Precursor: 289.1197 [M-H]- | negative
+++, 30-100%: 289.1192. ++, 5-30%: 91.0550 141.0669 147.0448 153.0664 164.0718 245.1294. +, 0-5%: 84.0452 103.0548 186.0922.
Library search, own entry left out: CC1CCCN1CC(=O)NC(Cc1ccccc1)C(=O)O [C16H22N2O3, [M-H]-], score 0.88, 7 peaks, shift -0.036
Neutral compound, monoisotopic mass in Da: 290.1267
Based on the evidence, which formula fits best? C15H18N2O4
SMILES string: C1CC(=O)N(CC(=O)NC(Cc2ccccc2)C(=O)O)C1
Instrument: Bruker timsTOF Pro 2
CE: stepped 20/40/60 eV
CCS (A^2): 234.0
